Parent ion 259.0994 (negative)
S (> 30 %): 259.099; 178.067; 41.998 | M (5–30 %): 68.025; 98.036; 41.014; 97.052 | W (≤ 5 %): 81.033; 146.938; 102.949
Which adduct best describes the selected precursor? [M-H]-
What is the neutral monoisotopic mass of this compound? 260.1073
Neutral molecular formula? C13H13FN4O
What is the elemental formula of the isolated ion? C13H12FN4O-
Formula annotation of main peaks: 178.067 C10H9FNO-, 97.052 C3H5N4-, 81.033 C3H3N3-, 68.025 C2H2N3-, 41.998 CNO-
Motif-indicating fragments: 41.998 = cyanate
RDBE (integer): 9
Translate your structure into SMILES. O=C(NCc1ncn[nH]1)C1CC1c1ccc(F)cc1
Compound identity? (1R,2R)-2-(4-fluorophenyl)-N-[(4H-1,2,4-triazol-3-yl)methyl]cyclopropane-1-carboxamide
Which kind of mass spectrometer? Orbitrap ID-X, MSn scans merged into one pseudo-MS2
Energy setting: NCE 20/30/40/60 merged
